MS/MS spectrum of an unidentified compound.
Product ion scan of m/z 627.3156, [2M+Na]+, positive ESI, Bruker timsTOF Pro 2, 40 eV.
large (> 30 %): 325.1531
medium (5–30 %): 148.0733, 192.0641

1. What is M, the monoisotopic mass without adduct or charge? 302.1630
2. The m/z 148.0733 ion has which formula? C7H11NNaO+
3. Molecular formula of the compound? C17H22N2O3
4. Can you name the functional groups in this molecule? carboxylic acid, urea, benzene ring, piperidine
5. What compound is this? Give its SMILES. CC1(C(=O)O)CCCN(C(=O)N2CCc3ccccc3C2)C1
